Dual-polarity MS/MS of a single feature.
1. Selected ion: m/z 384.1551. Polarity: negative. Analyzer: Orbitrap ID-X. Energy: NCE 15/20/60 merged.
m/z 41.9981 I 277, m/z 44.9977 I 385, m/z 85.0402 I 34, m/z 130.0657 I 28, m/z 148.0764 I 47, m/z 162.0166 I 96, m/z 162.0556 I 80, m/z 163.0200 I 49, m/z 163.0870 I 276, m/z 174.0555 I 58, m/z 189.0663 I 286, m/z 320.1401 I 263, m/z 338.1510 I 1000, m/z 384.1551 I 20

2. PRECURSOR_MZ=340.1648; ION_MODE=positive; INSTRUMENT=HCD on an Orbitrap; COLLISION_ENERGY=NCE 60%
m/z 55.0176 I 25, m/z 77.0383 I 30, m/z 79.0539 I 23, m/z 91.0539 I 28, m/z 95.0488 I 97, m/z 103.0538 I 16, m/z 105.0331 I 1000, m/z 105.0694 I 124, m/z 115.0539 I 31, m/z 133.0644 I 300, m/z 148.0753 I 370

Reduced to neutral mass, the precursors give 339.1569 from 384.1551 as [M+HCOO]-, 339.1575 from 340.1648 as [M+H]+.
FORMULA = C19H21N3O3
FRAGMENTS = from the [M+H]+ precursor, 148.0753 C9H10NO+, 133.0644 C9H9O+, 115.0539 C9H7+, 105.0694 C8H9+, 105.0331 C7H5O+
SMILES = O=C(NCCNC(=O)c1ccccc1)NC1c2ccccc2CC1O
